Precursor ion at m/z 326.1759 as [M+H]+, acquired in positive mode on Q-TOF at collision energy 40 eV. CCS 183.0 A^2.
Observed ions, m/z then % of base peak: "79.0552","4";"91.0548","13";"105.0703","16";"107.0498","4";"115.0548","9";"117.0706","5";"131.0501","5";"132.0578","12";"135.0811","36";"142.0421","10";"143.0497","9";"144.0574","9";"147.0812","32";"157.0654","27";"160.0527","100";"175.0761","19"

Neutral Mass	325.1678
Precursor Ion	C20H24NO3+
Fragments	160.0527 C10H8O2+; 147.0812 C10H11O+; 135.0811 C9H11O+
Diagnostic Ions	91.0548 = benzyl/tropylium
Formula	C20H23NO3
Rdbe	10
Groups	amide; methoxy; benzene ring
Smiles	COc1ccc(C2CC2C(=O)NCCc2ccccc2OC)cc1
